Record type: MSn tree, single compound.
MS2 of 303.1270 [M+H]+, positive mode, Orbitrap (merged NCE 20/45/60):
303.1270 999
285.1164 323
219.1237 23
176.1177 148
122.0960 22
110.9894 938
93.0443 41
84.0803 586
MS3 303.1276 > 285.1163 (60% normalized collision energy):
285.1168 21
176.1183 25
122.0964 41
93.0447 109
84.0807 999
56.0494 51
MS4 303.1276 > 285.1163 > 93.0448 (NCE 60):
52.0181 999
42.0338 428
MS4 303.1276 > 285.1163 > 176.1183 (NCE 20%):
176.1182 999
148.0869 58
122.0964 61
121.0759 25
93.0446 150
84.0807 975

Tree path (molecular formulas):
C15H19N4OS+ -(H2O)-> C15H17N4S+ -(C10H12N2S)-> C5H5N2+
C15H19N4OS+ -(H2O)-> C15H17N4S+ -(C5H3NS)-> C10H14N3+
FORMULA: C15H18N4OS
SMILES: O=C(NCc1nccc(N2CCCCC2)n1)c1cccs1
